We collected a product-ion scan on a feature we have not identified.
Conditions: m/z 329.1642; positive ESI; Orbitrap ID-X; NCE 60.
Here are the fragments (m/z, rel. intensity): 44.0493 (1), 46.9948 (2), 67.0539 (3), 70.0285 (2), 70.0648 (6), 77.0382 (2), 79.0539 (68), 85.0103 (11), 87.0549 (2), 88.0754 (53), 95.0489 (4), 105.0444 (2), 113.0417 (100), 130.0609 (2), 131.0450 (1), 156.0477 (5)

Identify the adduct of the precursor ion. [M+H]+
Peak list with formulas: 156.0477 C7H10NOS+, 113.0417 C6H9S+, 88.0754 C4H10NO+, 85.0103 C4H5S+, 70.0648 C4H8N+
Precursor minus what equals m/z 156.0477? C7H15N3O2
Which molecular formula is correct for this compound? C14H24N4O3S
Candidate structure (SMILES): O=C1NCCN1C(=O)NCC1(N2CCOCC2)CCSCC1
